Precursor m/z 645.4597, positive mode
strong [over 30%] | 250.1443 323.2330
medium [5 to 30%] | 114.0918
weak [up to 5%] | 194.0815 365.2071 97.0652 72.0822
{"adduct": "[2M+H]+", "neutral_mass": "322.2256", "formula": "C18H30N2O3", "groups": "amide; methoxy; secondary amine; benzene ring", "smiles": "COc1cc(CNC(C)(C)C)ccc1OCC(=O)NC(C)(C)C", "instrument": "Bruker timsTOF Pro 2", "collision_energy": "stepped 20/40/60 eV", "ccs": "260.2"}
